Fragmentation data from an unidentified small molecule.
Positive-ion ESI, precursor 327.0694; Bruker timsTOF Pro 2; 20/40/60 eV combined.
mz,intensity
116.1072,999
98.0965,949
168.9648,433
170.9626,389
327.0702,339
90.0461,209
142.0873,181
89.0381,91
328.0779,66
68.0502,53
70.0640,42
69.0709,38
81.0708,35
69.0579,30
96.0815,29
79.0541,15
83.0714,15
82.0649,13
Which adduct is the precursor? [M+H]+
Uncharged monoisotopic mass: 326.0630
Which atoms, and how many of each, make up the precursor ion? C14H20BrN2O2+
Fragment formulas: 168.9648 C7H6Br+, 142.0873 C7H12NO2+, 116.1072 C6H14NO+, 98.0965 C6H12N+, 90.0461 C7H6+, 89.0381 C7H5+, 70.0640 C4H8N+, 68.0502 C4H6N+
Which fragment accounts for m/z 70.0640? C4H8N+
What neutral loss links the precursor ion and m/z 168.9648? C7H14N2O2
Diagnostic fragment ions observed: 70.0640 = pyrrolinium (proline/pyrrolidine immonium)
So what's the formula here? C14H19BrN2O2
Degree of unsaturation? 6
Which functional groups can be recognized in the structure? alcohol; urea; benzene ring; pyrrolidine; aryl bromide
Report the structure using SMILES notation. CC(O)C1CCN(C(=O)NCc2ccc(Br)cc2)C1
